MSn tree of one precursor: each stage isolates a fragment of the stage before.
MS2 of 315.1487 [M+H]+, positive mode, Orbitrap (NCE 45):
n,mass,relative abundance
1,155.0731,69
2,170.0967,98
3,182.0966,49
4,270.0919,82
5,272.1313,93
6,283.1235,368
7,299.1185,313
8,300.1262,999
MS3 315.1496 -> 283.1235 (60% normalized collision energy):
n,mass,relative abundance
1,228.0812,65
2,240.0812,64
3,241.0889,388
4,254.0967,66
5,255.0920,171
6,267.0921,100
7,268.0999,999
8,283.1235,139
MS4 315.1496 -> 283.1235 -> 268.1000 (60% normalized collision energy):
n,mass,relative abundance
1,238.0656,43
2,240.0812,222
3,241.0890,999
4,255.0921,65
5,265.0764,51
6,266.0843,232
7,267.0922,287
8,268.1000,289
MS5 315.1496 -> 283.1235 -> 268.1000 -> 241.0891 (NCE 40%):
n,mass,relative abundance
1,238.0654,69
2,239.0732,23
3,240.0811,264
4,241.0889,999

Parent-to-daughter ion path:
C21H19N2O+ -(CH4O)-> C20H15N2+ -(CH3)-> C19H12N2+ -(CHN)-> C18H11N+
FORMULA	C21H18N2O
NAME	MAZ51
SMILES	c1ccc2c(c1)C(=Cc1ccc(N(C)C)c3ccccc13)C(=O)N2
